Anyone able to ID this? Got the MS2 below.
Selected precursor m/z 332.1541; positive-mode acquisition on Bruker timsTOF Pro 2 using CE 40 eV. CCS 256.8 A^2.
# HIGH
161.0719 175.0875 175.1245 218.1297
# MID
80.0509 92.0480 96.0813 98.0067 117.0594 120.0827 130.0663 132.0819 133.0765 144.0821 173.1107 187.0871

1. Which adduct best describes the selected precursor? [M+H]+
2. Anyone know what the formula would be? C16H21N5OS
3. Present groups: tertiary amine, urea, pyridine, pyrrolidine, thiazole
4. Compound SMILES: CN1CCC(CNC(=O)NCc2cscn2)C1c1cccnc1
5. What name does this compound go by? 3-{[(2R,3S)-1-methyl-2-(pyridin-3-yl)pyrrolidin-3-yl]methyl}-1-[(1,3-thiazol-4-yl)methyl]urea
